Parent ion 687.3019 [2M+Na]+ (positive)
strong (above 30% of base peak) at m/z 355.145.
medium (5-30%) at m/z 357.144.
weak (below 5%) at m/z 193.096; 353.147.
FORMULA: C18H24N2O2S
FRAGMENTS: 355.145 C18H24N2NaO2S+
SMILES: CCC(C(=O)NC1CCSc2ccc(C)cc21)N1CCCC1=O
INSTRUMENT: Bruker timsTOF Pro 2
COLLISION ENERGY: 20/40/60 eV combined
CCS: 258.5
